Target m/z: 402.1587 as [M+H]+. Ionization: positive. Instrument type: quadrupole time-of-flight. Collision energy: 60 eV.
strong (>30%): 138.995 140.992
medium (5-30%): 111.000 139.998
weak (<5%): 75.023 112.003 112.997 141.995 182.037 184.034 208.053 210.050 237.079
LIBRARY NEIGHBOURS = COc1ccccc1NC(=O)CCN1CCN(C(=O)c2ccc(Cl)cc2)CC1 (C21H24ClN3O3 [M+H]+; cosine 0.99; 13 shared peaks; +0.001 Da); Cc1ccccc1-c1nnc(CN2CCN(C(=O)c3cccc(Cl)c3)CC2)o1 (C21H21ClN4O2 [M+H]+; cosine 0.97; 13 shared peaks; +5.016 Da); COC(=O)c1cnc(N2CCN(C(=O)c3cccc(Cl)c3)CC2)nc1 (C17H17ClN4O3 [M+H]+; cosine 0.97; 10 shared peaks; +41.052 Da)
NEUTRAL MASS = 401.1506
FORMULA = C21H24ClN3O3
SMILES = O=C(CCN1CCN(C(=O)c2ccccc2Cl)CC1)Nc1ccccc1OC
